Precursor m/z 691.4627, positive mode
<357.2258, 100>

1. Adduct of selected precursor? [2M+Na]+
2. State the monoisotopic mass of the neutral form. 334.2369
3. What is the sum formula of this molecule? C18H30N4O2
4. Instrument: Bruker timsTOF Pro 2
5. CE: 60 eV
6. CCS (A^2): 261.5
